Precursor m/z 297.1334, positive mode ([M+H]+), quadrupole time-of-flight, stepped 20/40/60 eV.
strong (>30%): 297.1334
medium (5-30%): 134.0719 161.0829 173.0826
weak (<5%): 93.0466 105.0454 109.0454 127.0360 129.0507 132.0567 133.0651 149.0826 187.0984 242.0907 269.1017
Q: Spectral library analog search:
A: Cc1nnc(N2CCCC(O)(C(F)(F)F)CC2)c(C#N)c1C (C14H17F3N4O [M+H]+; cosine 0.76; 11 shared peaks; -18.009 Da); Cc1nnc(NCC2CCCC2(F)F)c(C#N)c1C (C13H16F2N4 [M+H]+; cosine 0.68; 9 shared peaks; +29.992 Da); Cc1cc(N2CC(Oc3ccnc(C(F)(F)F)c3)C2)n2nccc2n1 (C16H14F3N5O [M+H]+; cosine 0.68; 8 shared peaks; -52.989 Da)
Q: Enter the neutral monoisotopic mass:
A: 296.1249
Q: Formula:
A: C14H15F3N4
Q: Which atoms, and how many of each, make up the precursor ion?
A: C14H16F3N4+
Q: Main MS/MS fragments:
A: 269.1017 C12H12F3N4+, 187.0984 C10H11N4+, 173.0826 C9H9N4+, 161.0829 C8H9N4+, 149.0826 C7H9N4+, 134.0719 C7H8N3+, 132.0567 C7H6N3+, 109.0454 C7H6F+
Q: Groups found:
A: nitrile, pyrrolidine, trifluoromethyl
Q: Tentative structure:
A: Cc1nnc(N2CC3CCC3(C(F)(F)F)C2)c(C#N)c1C
